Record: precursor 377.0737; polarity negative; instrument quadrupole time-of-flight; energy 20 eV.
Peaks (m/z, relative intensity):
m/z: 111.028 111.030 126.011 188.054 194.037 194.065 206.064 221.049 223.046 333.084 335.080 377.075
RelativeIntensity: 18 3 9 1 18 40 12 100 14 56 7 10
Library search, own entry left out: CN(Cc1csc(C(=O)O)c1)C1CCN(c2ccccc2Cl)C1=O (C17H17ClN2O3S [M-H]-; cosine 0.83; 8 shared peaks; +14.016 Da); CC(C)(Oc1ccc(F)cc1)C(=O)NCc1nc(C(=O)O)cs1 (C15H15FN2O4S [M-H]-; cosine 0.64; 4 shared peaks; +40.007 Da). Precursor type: [M-H]-. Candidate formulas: C11H25Cl2N4O2PS (-0.8 ppm), C18H19ClN2O3S (+1.3 ppm), C16H15FN4O4S (+3.1 ppm), C9H15F4N6O4P (-5.0 ppm), C15H23ClN2O3S2 (-7.6 ppm); 167 CHNOPSFCl formulas within 10 ppm. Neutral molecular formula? C18H19ClN2O3S. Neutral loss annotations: CO2 (carbon dioxide) to 333.084. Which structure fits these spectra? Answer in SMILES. Cc1sc(C(=O)O)cc1CN(C)C1CCN(c2ccccc2Cl)C1=O.
